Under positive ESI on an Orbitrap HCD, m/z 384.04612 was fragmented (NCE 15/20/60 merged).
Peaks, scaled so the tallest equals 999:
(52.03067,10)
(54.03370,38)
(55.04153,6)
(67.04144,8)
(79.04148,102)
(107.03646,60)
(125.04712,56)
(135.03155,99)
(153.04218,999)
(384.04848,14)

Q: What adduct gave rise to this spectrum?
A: [M+H]+
Q: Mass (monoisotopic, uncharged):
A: 383.0392
Q: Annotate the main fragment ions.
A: 153.04218 C7H7NO3+, 135.03155 C7H5NO2+, 79.04148 C5H5N+
Q: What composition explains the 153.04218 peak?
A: C7H7NO3+
Q: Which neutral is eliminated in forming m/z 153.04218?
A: C8H2F7
Q: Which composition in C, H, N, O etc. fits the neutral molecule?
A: C15H8F7NO3
Q: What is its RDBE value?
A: 9
Q: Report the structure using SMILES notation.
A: O=C(O)c1cc(NCc2c(F)c(F)c(C(F)(F)F)c(F)c2F)ccc1O
Q: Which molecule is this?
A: Nelonemdaz
